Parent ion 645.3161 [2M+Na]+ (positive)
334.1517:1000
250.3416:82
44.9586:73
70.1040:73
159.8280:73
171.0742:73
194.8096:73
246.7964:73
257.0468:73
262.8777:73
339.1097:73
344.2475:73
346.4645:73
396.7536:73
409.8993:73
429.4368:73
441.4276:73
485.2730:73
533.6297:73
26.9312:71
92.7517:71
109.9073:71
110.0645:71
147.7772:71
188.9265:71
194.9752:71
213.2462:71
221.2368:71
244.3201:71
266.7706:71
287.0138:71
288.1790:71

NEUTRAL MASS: 311.1634
FORMULA: C18H21N3O2
INSTRUMENT: Bruker timsTOF Pro 2
COLLISION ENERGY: 60 eV
CCS: 263.9
